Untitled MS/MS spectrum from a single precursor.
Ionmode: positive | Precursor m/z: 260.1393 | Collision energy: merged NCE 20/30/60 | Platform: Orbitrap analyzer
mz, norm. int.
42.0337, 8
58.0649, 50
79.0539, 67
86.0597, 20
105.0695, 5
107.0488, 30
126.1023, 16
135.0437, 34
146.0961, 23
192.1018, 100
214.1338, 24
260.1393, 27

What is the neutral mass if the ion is [M+H]+? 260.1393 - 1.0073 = 259.1320 Da.
Neutral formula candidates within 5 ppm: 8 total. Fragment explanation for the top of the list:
C14H17N3O2 -0.2 ppm, 100%
C6H19ClFN7O -1.3 ppm, 23%
C7H17N9S -2.9 ppm, 64%
C9H18ClN7 +3.1 ppm, 39%
C11H18FN3O3 -4.6 ppm, 52%
m/z 135.0437 fits C14H17N3O2 (as C8H7O2+) and rules out C7H17N9S.
Looks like C14H17N3O2 is the answer: fragments fit, -0.2 ppm, RDBE 8.
Can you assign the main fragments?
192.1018 C11H14NO2+, loss of C3H4N2
135.0437 C8H7O2+, loss of C6H11N3
107.0488 C7H7O+, loss of C7H11N3O
79.0539 C6H7+, loss of C8H11N3O2
58.0649 C3H8N+, loss of C11H10N2O2
Putative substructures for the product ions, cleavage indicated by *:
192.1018 *CCN(C)C(C(=O)O)c1ccccc1
135.0437 *C(C(=O)O)c1ccccc1
79.0539 *c1ccccc1
58.0649 *CCN(*)C
So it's CN(CCn1cccn1)C(C(=O)O)c1ccccc1, which fits C14H17N3O2.
